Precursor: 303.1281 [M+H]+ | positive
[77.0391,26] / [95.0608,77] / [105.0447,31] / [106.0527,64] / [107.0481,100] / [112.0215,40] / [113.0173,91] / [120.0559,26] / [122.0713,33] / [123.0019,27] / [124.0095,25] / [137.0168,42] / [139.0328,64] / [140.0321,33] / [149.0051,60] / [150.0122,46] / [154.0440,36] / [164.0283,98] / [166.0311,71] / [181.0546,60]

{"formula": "C15H18N4OS", "rdbe": "9", "groups": "amide; pyrazole; thiazole", "smiles": "C=CCC(CC=C)C(=O)Nc1nc(-c2cnn(C)c2)cs1", "name": "N-[4-(1-methyl-1H-pyrazol-4-yl)-1,3-thiazol-2-yl]-2-(prop-2-en-1-yl)pent-4-enamide", "instrument": "Bruker timsTOF Pro 2", "collision_energy": "60 eV", "ccs": "172.5"}
